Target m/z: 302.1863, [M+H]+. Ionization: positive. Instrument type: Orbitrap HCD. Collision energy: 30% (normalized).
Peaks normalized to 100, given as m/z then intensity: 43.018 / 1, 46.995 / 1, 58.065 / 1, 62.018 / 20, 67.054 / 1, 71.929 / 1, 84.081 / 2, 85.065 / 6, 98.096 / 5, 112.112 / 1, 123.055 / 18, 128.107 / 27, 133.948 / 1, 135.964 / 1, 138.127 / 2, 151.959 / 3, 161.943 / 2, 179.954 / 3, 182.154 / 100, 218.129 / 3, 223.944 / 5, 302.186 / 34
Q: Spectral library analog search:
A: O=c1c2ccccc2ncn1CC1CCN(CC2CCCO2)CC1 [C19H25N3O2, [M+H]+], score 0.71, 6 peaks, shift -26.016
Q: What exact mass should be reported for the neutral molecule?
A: 301.1790
Q: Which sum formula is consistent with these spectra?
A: C17H23N3O2
Q: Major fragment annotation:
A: 218.129 C12H16N3O+, 182.154 C11H20NO+, 128.107 C7H14NO+, 98.096 C6H12N+, 85.065 C5H9O+
Q: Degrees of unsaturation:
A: 8
Q: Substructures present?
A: tertiary amine, nitrile, pyridine, piperidine
Q: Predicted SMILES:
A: N#Cc1ccnc(OCC2CCCN(CC3CCCO3)C2)c1
